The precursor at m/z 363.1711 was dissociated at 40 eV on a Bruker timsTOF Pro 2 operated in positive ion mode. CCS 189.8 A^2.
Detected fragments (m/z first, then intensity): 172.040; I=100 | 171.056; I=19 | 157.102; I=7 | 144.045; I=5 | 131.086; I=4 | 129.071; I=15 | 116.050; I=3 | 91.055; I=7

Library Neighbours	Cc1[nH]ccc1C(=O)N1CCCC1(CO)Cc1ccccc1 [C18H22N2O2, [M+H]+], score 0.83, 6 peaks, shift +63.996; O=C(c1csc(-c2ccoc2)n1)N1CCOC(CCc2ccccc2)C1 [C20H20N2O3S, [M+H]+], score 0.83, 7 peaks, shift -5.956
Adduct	[M+H]+
Candidate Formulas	C10H25F2N6O4P (-1.3 ppm), C22H22N2O3 (+2.2 ppm), C13H28ClFN2O6 (+5.1 ppm); 75 CHNOPSFCl formulas within 10 ppm
Formula	C22H22N2O3
Rdbe	13
Name	4-oxo-N-[(4-phenyloxan-4-yl)methyl]-1,4-dihydroquinoline-3-carboxamide
Smiles	c1ccc2c(=O)c(C(=O)NCC3(c4ccccc4)CCOCC3)c[nH]c2c1
